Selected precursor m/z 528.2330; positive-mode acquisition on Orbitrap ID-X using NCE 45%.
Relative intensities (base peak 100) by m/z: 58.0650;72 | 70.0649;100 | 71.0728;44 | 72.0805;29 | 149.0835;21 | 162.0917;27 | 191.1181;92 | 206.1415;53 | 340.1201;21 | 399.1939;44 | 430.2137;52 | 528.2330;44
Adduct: [M+H]+
Neutral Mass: 527.2257
Precursor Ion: C26H29F3N7O2+
Fragments: 191.1181 C11H15N2O+; 70.0649 C4H8N+; 58.0650 C3H8N+
Formula: C26H28F3N7O2
Rdbe: 15
Groups: lactam; methoxy; tertiary amine; aniline nitrogen; benzene ring; piperazine; pyrimidine
Name: DCLK1-IN-1
Smiles: COc1cc(N2CCN(C)CC2)ccc1Nc1ncc2c(n1)N(C)c1ccccc1C(=O)N2CC(F)(F)F
